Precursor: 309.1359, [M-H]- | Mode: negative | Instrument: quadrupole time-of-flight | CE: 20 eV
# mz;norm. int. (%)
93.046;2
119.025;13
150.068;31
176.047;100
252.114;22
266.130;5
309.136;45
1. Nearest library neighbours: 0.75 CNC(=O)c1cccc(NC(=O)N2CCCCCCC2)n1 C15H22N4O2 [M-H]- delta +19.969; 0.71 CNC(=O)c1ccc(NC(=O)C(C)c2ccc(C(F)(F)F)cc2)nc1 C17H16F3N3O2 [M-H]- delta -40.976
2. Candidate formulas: C17H18N4O2 (+0.6 ppm), C12H24FN2O4P (-8.4 ppm), C15H17F3N4 (+8.5 ppm), C13H24ClFN2O3 (-8.9 ppm), C9H19FN6O5 (+9.9 ppm); 32 CHNOPSFCl formulas within 10 ppm
3. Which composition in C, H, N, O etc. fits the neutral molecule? C17H18N4O2
4. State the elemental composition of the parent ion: C17H17N4O2-
5. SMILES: O=C(NC)c1cccc(NC(=O)N2CCc3ccccc3C2)n1
